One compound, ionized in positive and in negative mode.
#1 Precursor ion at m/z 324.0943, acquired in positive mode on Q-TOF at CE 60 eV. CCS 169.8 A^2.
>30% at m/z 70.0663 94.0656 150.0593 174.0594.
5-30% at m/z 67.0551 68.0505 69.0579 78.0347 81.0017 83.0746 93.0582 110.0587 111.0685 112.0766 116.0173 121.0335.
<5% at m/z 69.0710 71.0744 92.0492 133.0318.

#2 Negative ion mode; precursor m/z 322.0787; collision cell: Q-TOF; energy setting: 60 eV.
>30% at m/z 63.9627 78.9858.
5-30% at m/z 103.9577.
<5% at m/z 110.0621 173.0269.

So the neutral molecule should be 323.0870 from 324.0943 as [M+H]+, 323.0860 from 322.0787 as [M-H]-.
{"formula": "C12H21NO5S2", "fragments": "from the [M-H]- precursor, 173.0269 C7H9O3S-, 103.9577 C2O3S-, 78.9858 CH3O2S-, 63.9627 O2S-", "smiles": "CS(=O)(=O)C1CCN(C(=O)CS(=O)(=O)C2CCCC2)C1"}
